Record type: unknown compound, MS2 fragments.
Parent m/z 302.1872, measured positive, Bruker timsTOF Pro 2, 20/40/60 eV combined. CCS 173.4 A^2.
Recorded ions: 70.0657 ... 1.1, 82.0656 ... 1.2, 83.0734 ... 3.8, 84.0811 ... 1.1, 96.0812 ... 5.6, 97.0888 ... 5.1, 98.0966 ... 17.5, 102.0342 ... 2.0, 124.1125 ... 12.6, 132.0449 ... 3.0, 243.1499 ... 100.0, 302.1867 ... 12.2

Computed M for [M+H]+: 302.1872 - 1.0073 = 301.1799
How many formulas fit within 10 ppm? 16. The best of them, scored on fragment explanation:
C8H25FN7O2P +2.6 ppm, 84%
C17H23N3O2 +3.0 ppm, 100%
C12H24ClN7 +5.8 ppm, 97%
C10H20FN9O +8.1 ppm, 97%
C17H23N3O2 is favoured by the fragmentation data (+3.0 ppm; RDBE 8).
Can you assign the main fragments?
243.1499 C15H19N2O+, loss of C2H5NO
124.1125 C8H14N+, loss of C9H10N2O2
98.0966 C6H12N+, loss of C11H12N2O2
97.0888 C6H11N+, loss of C11H13N2O2
96.0812 C6H10N+, loss of C11H14N2O2
The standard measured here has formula C17H23N3O2 and structure N#Cc1cccc(OCCCN2CCCCC2CC(N)=O)c1.
